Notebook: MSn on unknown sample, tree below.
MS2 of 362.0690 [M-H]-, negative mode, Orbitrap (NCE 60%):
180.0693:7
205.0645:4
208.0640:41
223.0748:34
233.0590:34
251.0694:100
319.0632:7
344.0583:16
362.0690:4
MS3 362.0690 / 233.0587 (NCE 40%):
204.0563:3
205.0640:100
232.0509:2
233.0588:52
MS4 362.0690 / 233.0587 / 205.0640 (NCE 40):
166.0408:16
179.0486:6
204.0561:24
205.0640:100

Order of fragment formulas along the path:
C20H13ClN3O2-, minus C6H6ClO gives C14H7N3O-, minus CO gives C13H7N3-
Question: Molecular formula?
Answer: C20H14ClN3O2
Question: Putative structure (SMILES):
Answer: c1(-c2ccc(Oc3ccc(Cl)cc3)cc2)nc2ccc(C(N)=O)cc2[nH]1
